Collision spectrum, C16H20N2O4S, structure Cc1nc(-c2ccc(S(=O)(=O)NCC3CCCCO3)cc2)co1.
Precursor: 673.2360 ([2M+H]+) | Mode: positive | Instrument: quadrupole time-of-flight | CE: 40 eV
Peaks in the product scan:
strong (>30%): 337.1219 [C16H21N2O4S+]
medium (5-30%): 81.0703 [C6H9+] 98.0965 [C6H12N+] 160.0759 [C10H10NO+] 206.0267 [C10H8NO2S+] 222.0224 [C10H8NO3S+] 239.0486 [C10H11N2O3S+]
weak (<5%): 99.0813 [C6H11O+] 308.0956 [C15H18NO4S+]
Collision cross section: 262.6
